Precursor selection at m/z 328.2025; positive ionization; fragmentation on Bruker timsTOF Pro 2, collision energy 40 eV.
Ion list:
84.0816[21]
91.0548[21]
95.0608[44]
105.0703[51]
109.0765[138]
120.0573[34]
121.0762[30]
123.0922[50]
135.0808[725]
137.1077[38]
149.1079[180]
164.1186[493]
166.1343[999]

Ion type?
[M+H]+
Formula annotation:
C19H25N3O2
Q: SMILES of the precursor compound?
COc1cc(CC(=O)N2CCC(c3cc(C)n[nH]3)CC2)ccc1C
